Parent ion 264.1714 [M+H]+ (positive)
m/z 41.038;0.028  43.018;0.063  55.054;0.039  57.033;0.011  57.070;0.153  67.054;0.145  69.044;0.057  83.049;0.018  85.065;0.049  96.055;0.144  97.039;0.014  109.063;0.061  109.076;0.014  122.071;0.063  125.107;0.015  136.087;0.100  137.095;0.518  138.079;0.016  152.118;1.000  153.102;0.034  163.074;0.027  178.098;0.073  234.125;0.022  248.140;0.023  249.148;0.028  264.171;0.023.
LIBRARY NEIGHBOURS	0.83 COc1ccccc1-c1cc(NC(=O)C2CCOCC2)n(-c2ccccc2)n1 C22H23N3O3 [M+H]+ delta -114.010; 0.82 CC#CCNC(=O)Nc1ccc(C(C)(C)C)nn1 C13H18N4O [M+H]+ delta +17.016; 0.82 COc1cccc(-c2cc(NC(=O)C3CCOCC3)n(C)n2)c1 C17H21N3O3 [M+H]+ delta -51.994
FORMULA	C14H21N3O2
FRAGMENTS	178.098 C9H12N3O+; 152.118 C8H14N3+; 137.095 C7H11N3+; 136.087 C7H10N3+; 96.055 C4H6N3+; 67.054 C5H7+; 57.070 C4H9+; 43.018 C2H3O+
DIAGNOSTIC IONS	57.070 = butyl cation
RDBE	6
SMILES	CC(C)(C)c1ncc(NC(=O)C2CCOCC2)cn1
INSTRUMENT	Orbitrap ID-X
COLLISION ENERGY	NCE 60
